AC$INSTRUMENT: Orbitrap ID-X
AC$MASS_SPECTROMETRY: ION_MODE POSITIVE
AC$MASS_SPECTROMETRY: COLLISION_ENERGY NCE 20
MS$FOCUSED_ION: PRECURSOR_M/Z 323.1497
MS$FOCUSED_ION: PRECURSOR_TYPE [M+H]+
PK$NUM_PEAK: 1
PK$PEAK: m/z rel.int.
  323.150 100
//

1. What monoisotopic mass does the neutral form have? 322.1430
2. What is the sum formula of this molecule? C18H18N4O2
3. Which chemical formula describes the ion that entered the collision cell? C18H19N4O2+
